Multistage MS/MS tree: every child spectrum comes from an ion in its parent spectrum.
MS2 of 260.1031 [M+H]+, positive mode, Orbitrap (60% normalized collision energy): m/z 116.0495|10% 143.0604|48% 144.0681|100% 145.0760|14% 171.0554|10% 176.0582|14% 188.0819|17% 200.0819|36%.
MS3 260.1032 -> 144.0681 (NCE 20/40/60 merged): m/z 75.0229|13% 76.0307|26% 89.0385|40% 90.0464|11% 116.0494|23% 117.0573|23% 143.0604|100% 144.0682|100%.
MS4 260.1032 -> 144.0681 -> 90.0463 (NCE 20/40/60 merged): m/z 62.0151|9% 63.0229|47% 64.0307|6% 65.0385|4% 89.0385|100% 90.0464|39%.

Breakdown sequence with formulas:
C13H14N3O3+ -(C4H6NO3)-> C9H8N2+ -(C2H2N2)-> C7H6+
State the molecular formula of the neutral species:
C13H13N3O3
Resolved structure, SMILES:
O=C(O)CCNC(=O)c1cccc(-n2ccnc2)c1
